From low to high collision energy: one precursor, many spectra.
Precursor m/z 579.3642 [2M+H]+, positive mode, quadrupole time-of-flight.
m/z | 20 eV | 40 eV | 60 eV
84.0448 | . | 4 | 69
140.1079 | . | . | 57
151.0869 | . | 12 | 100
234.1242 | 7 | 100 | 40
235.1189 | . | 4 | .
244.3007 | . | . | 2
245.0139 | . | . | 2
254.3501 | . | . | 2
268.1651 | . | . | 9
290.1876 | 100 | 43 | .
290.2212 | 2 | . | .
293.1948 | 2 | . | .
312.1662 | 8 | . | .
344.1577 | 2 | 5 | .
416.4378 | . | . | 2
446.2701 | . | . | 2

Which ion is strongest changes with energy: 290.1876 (C16H24N3O2+) at the low end, 151.0869 (C8H11N2O+) at the high end.
FRAGMENTS	290.1876 C16H24N3O2+, 234.1242 C12H16N3O2+, 151.0869 C8H11N2O+, 140.1079 C8H14NO+, 84.0448 C4H6NO+
FORMULA	C16H23N3O2
SMILES	CCc1cncc(C(=O)NC2CC(=O)N(C(C)(C)C)C2)c1
